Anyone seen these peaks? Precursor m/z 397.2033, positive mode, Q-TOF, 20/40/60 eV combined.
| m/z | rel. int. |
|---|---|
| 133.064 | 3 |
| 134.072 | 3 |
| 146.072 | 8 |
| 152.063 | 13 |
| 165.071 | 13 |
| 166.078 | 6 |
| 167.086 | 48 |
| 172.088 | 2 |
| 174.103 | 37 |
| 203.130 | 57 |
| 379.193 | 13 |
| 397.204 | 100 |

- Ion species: [M+H]+
- Identify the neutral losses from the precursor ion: H2O (water) to 379.193
- Which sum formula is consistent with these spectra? C25H24N4O
- Annotated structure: O=C(C(c1ccccc1)c1ccccc1)N1CCCC(c2nnc3ccccn23)C1
